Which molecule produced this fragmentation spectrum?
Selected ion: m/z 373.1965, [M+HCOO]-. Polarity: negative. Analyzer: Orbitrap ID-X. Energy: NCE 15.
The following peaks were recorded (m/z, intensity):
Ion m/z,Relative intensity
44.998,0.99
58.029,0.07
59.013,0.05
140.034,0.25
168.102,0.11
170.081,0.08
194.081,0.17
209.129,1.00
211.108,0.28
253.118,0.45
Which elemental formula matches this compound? C16H28N2O5. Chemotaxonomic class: Amino acids, peptides, and analogues. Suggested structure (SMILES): CCCC(NC(=O)OC(C)(C)C)C(OC(C)=O)C(=O)NC1CC1.
